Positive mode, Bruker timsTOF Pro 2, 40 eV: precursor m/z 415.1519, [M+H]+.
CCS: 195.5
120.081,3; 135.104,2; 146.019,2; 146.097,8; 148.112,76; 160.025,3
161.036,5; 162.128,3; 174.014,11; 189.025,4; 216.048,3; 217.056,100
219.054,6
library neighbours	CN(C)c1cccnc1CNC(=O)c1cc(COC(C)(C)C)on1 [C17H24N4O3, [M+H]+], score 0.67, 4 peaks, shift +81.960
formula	C22H26N2O2S2
fragments	217.056 C12H11NOS+; 189.025 C10H7NOS+; 174.014 C10H6OS+; 162.128 C11H16N+; 148.112 C10H14N+; 146.097 C10H12N+
smiles	Cc1ccccc1N(CC)CCNC(=O)c1sc2ccccc2c1CS(C)=O
name	N-{2-[ethyl(2-methylphenyl)amino]ethyl}-3-(methanesulfinylmethyl)-1-benzothiophene-2-carboxamide
